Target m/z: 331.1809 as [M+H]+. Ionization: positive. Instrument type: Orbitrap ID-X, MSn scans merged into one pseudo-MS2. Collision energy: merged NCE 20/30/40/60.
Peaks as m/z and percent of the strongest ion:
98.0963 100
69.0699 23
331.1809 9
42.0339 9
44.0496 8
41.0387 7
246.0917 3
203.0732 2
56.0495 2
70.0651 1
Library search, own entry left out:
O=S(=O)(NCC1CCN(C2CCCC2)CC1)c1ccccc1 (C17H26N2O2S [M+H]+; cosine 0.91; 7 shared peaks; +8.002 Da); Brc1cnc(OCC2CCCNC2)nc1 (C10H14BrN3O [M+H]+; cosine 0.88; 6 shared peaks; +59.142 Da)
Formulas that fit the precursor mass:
C22H22N2O (+1.2 ppm), C21H27ClO (-4.3 ppm), C10H26N4O8 (-4.4 ppm), C13H28ClFN2O4 (+4.4 ppm); 18 CHNOPSFCl formulas within 5 ppm
Composition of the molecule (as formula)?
C22H22N2O
Annotate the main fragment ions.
98.0963 C6H12N+, 69.0699 C5H9+, 44.0496 C2H6N+, 42.0339 C2H4N+, 41.0387 C3H5+
Proposed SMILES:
CC1CCCN1CCc1cc2cc(-c3ccc(C#N)cc3)ccc2o1
